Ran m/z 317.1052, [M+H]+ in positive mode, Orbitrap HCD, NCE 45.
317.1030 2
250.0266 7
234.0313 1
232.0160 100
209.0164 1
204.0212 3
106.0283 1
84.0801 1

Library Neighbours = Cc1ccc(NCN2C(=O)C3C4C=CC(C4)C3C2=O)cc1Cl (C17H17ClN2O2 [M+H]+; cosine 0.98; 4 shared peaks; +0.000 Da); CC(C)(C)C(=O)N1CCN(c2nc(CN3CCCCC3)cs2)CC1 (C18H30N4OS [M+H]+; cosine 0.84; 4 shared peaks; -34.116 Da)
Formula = C17H17ClN2O2
Fragments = 232.0160 C12H7ClNO2+; 204.0212 C11H7ClNO+
Smiles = O=C(c1cccnc1Oc1ccccc1Cl)N1CCCCC1
